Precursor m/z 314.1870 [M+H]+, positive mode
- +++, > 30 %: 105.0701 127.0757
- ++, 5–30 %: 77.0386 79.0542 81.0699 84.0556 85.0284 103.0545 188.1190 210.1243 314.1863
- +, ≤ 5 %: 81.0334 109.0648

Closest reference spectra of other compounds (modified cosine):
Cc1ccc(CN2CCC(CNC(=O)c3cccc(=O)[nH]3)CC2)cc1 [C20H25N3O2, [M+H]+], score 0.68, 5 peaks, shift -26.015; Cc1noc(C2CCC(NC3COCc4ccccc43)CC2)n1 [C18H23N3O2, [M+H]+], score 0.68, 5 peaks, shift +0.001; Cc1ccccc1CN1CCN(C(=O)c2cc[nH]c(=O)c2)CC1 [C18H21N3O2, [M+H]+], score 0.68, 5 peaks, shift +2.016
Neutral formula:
C18H23N3O2
Key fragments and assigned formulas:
210.1243 C10H16N3O2+, 127.0757 C7H11O2+, 105.0701 C8H9+, 84.0556 C3H6N3+, 79.0542 C6H7+
Putative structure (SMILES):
CC(c1ccccc1)n1ccc(NC(=O)CCC2CCCO2)n1
Identified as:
3-(oxolan-2-yl)-N-[1-(1-phenylethyl)-1H-pyrazol-3-yl]propanamide
Instrument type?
Bruker timsTOF Pro 2
Collision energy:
20/40/60 eV combined
Collision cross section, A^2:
176.7
